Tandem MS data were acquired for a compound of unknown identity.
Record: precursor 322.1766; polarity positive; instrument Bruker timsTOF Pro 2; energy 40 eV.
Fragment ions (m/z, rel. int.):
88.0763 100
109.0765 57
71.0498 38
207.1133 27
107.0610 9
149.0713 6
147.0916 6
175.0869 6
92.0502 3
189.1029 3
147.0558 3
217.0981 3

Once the [M+H]+ adduct is accounted for, M = 322.1766 - 1.0073 = 321.1693 Da.
Neutral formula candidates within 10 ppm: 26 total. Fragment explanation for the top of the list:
C16H23N3O4 +1.5 ppm, 100%
C10H24N7O3P +4.7 ppm, 94%
C14H20FN7O -6.3 ppm, 99%
C12H19N9O2 +9.8 ppm, 100%
Peak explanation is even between C16H23N3O4 and C12H19N9O2. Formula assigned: C16H23N3O4 (+1.5 ppm, RDBE 7).
Key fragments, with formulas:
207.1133 C11H15N2O2+, loss of C5H9NO2
175.0869 C10H11N2O+, loss of C6H13NO3
149.0713 C8H9N2O+, loss of C8H15NO3
147.0916 C9H11N2+, loss of C7H13NO4
109.0765 C6H9N2+, loss of C10H15NO4
107.0610 C6H7N2+, loss of C10H17NO4
92.0502 C6H6N+, loss of C10H18N2O4
88.0763 C4H10NO+, loss of C12H14N2O3
71.0498 C4H7O+, loss of C12H17N3O3
Fragmentation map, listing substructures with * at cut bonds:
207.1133 *c1ccc(NC(=O)C(N)C(C)OC)cc1
175.0869 *c1ccc(NC(=O)C(N)C(*)C)cc1
149.0713 *c1ccc(NC(=O)C(*)N)cc1
109.0765 *Nc1ccc(N*)cc1
Identity: N-{4-[(2S,3R)-2-amino-3-methoxybutanamido]phenyl}oxolane-2-carboxamide, C16H23N3O4, structure COC(C)C(N)C(=O)Nc1ccc(NC(=O)C2CCCO2)cc1.
